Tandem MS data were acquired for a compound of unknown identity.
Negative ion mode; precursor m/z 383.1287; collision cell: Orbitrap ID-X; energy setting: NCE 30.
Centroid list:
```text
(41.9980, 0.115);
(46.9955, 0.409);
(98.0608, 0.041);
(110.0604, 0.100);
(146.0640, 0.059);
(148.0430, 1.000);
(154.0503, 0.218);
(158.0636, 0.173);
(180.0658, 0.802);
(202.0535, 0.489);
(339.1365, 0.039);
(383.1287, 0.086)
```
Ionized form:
[M-H]-
Neutral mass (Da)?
384.1355
State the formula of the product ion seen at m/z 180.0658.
C9H10NO3-
Neutral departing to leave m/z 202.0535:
C9H11NO3
Which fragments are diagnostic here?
41.9980 = cyanate
Suggest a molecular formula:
C17H24N2O6S
Name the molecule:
N-((3,4-dimethoxyphenyl)carbonyl)-beta-alanylmethionine
Structure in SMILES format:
COc1ccc(C(=O)NCCC(=O)NC(CCSC)C(=O)O)cc1OC
